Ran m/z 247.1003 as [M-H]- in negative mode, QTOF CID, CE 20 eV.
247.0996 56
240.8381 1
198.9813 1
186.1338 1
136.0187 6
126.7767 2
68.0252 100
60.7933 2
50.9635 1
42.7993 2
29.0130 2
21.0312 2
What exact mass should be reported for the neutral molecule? 248.1073. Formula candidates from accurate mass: C12H13FN4O (+1.0 ppm), C10H18FN2O2P (-5.7 ppm), C7H13F5N4 (+6.2 ppm), C7H16N6O2S (+8.2 ppm); 14 CHNOPSFCl formulas within 10 ppm. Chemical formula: C12H13FN4O. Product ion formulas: 68.0252 C2H2N3-. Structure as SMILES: C(C(=O)Nc1ccc(F)cc1)C(C)n1cncn1.
